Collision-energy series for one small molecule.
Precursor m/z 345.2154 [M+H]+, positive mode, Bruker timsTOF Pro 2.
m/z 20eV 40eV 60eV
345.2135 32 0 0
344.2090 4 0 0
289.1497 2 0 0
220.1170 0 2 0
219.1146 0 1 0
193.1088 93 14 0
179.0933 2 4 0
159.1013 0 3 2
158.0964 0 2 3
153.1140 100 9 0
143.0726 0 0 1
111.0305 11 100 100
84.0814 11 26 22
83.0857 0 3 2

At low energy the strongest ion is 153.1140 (C7H13N4+), but at high energy 111.0305 (C3H3N4O+) outgrows it.
- Predicted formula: C16H24N8O
- Output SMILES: C(=O)(Nc1ncn(C2CCCCC2)n1)N1CCCC(n2cncn2)C1
